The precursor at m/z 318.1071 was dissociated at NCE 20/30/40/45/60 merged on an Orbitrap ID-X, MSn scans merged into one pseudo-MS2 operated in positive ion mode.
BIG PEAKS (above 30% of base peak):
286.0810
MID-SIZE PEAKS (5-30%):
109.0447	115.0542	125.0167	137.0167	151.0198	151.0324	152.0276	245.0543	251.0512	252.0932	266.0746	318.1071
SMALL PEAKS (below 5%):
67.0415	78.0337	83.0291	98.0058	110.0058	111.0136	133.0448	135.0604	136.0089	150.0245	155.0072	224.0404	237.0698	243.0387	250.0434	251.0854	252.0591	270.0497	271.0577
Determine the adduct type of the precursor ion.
[M+H]+
Possible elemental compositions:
C16H16FN3OS (0.0 ppm), C8H18ClF2N7S (-0.9 ppm), C12H19ClF3NO3 (-2.3 ppm), C11H16F5N3S (+4.1 ppm), C18H17ClFNO (+4.9 ppm); 25 CHNOPSFCl formulas within 5 ppm
Formula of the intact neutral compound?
C16H16FN3OS
Which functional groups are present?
methoxy, benzene ring, pyridine, thiazole, aryl fluoride
Resolved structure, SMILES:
c1cc2sc(NCC(C)(OC)c3ccccc3F)nc2cn1
